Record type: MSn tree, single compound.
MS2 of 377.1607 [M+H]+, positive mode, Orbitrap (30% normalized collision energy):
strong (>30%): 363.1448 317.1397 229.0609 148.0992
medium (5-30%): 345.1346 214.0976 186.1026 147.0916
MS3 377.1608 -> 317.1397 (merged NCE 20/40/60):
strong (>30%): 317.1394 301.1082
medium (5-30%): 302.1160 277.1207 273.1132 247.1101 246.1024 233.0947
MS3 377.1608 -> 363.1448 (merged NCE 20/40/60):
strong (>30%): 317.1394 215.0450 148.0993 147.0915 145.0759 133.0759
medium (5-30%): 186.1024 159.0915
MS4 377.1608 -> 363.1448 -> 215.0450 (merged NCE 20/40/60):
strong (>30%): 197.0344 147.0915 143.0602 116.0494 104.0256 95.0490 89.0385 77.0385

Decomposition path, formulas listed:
C21H21N4O3+ -(C2H4O2)-> C19H17N4O+
C21H21N4O3+ -(CH2)-> C20H19N4O3+ -(C9H12N2)-> C11H7N2O3+
formula: C21H20N4O3
smiles: c1(C(=O)N2CCN(C)c3ccccc32)cc(C(=O)OC)nn1-c1ccccc1
